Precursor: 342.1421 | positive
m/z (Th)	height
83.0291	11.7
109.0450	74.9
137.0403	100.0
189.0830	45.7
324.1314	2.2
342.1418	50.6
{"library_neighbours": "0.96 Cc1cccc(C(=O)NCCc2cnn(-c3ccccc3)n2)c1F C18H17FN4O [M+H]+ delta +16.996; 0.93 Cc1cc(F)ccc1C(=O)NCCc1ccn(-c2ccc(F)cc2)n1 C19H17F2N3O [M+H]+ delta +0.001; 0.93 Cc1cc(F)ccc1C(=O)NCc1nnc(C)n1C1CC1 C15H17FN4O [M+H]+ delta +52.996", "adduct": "[M+H]+", "neutral_mass": "341.1340", "formula": "C19H17F2N3O", "diagnostic_ions": "109.0450 = fluorobenzyl", "name": "4-(fluoromethyl)-N-{2-[1-(4-fluorophenyl)-1H-pyrazol-3-yl]ethyl}benzamide", "smiles": "O=C(NCCc1ccn(-c2ccc(F)cc2)n1)c1ccc(CF)cc1", "instrument": "Bruker timsTOF Pro 2", "collision_energy": "20/40/60 eV combined", "ccs": "181.9"}
